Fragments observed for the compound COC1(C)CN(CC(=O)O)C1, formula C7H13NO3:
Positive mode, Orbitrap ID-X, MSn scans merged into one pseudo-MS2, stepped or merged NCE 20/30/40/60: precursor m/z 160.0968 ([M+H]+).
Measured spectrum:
160.0968 100 C7H14NO3+, 128.0705 95 C6H10NO2+, 125.0104 10, 114.0912 46 C6H12NO+, 100.0755 58 C5H10NO+, 88.0390 17 C3H6NO2+, 86.0034 21, 82.0649 16 C5H8N+, 70.0650 66 C4H8N+, 60.0441 17 C2H6NO+, 55.0540 8 C4H7+, 45.0333 15 C2H5O+, 44.0494 15 C2H6N+, 42.0337 50 C2H4N+
